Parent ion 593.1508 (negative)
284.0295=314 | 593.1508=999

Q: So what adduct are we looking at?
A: [M-H]-
Q: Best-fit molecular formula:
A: C27H30O15
Q: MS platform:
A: Orbitrap ID-X
Q: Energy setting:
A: NCE 20
